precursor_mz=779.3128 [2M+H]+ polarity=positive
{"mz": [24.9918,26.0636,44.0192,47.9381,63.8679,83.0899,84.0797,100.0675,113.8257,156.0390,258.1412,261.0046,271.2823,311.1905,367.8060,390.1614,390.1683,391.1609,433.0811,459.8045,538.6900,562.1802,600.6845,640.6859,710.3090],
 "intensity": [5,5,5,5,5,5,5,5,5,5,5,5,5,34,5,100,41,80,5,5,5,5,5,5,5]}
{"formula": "C18H23N5O3S", "precursor_ion": "C36H47N10O6S2+", "fragments": "84.0797 C5H10N+", "smiles": "Cn1cnnc1C1CCCN(S(=O)(=O)c2cccc(C(=O)NC3CC3)c2)C1", "name": "N-cyclopropyl-3-{[3-(4-methyl-4H-1,2,4-triazol-3-yl)piperidin-1-yl]sulfonyl}benzamide", "instrument": "Bruker timsTOF Pro 2", "collision_energy": "stepped 20/40/60 eV", "ccs": "245.0"}
